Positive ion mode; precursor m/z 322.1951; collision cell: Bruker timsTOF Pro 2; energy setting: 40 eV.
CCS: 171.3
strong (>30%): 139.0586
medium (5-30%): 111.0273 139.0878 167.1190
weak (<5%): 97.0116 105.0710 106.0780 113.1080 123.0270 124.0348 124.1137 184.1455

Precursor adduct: [M+H]+
If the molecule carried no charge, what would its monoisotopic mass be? 321.1875
Looking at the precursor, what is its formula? C17H28N3OS+
Assigned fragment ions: 167.1190 C9H15N2O+; 139.0878 C7H11N2O+; 139.0586 C8H11S+; 124.0348 C7H8S+; 111.0273 C6H7S+
Determine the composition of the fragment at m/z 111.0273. C6H7S+
Fragment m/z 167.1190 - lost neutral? C8H13NS
Give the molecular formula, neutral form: C17H27N3OS
Ring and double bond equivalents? 6
Detected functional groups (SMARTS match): tertiary amine; urea; pyrrolidine; thiophene
Connectivity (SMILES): Cc1cc(C(C)NC(=O)N2CCC(N3CCCC3)C2)c(C)s1
Known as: N-[1-(2,5-dimethylthiophen-3-yl)ethyl]-[1,3'-bipyrrolidine]-1'-carboxamide
